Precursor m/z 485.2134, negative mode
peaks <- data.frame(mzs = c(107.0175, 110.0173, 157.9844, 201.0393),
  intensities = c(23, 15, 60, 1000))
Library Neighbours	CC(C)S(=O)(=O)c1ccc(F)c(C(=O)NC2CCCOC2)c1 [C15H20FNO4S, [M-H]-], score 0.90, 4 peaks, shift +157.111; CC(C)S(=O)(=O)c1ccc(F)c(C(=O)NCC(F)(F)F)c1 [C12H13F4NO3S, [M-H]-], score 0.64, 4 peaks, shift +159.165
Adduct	[M+HCOO]-
Candidate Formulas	C23H29FN6S (-1.5 ppm), C22H33FN2O4S (+1.6 ppm), C20H35F2O6P (+2.9 ppm), C22H33F5OS (-4.6 ppm), C20H33FN6S2 (-9.1 ppm); 134 CHNOPSFCl formulas within 10 ppm
Formula	C22H33FN2O4S
Smiles	CC(C)S(=O)(=O)c1ccc(F)c(C(=O)NCC2(CN3CCOCC3)CCCCC2)c1
Instrument	Bruker timsTOF Pro 2
Collision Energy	40 eV
Ccs	213.0
